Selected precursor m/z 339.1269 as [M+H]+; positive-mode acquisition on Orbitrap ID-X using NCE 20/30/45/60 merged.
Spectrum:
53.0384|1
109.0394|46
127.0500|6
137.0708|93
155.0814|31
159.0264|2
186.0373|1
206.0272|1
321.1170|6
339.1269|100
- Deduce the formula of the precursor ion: C18H19N4OS+
- Fragmentation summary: 321.1170 C18H17N4S+, 137.0708 C7H9N2O+, 109.0394 C5H5N2O+
- Which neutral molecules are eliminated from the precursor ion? H2O (water) to 321.1170
- Empirical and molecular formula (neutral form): C18H18N4OS
- 2D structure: CCn1nc(C(=O)Nc2nc3c(s2)CCc2ccccc2-3)cc1C
